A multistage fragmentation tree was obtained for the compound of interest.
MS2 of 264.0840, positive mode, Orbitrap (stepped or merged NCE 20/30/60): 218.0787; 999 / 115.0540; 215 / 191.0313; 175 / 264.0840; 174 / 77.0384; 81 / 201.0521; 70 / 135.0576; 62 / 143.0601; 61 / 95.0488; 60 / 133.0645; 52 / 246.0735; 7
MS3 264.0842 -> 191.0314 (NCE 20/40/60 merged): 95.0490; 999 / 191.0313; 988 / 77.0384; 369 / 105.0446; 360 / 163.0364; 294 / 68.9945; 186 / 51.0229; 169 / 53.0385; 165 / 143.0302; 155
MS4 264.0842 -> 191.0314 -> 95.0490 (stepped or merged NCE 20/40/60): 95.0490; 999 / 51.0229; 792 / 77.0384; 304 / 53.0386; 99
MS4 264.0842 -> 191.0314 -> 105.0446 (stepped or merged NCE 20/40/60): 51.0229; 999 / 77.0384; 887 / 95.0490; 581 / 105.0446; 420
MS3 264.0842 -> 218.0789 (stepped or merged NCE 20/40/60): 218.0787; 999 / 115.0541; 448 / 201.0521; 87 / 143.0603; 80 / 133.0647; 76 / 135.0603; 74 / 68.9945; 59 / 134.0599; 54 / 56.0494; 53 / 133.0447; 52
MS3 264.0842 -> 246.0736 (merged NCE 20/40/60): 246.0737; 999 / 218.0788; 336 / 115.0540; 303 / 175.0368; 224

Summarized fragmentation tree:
C11H13F3NO3+ -(CH2O2)-> C10H11F3NO+
C11H13F3NO3+ -(H2O)-> C11H11F3NO2+
adduct	[M+H]+
formula	C11H12F3NO3
smiles	CC(N)(Cc1ccc(OC(F)(F)F)cc1)C(=O)O
